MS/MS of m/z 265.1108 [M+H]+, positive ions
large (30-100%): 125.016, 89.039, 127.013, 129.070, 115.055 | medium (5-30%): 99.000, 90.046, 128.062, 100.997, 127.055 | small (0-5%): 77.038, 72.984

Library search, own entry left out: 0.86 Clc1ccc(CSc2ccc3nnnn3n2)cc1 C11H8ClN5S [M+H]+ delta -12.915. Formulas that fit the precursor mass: C7H16F4N4S (+1.3 ppm), C14H17ClN2O (+2.2 ppm), C13H17N2O2P (+2.9 ppm), C7H14ClFN8 (+8.0 ppm); 22 CHNOPSFCl formulas within 10 ppm. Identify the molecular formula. C14H17ClN2O. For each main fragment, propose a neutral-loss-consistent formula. 129.070 C10H9+; 125.016 C7H6Cl+; 89.039 C7H5+. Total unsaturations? 7. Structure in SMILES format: O=C(NC1CC1)N1CC(Cc2ccccc2Cl)C1. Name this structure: 3-[(2-chlorophenyl)methyl]-N-cyclopropylazetidine-1-carboxamide. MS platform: Bruker timsTOF Pro 2. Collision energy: 60 eV. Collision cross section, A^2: 160.9.
